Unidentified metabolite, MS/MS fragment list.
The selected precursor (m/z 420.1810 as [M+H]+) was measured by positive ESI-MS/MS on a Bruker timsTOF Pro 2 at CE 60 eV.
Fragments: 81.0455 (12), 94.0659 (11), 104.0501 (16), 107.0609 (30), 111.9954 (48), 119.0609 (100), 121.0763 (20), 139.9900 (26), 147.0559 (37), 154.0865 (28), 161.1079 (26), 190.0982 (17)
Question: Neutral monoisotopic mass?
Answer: 419.1724
Question: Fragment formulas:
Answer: 147.0559 C8H7N2O+; 119.0609 C7H7N2+; 111.9954 C5H3ClN+
Question: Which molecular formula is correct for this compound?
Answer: C20H26ClN5O3
Question: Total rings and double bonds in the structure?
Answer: 10
Question: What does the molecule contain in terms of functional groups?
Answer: amide, lactam, methoxy, pyridine, pyrazole, aryl chloride
Question: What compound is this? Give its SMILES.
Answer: COCCN1C(=O)CC(CNC(=O)c2cc(Cl)ccn2)C1c1cnn(C(C)C)c1
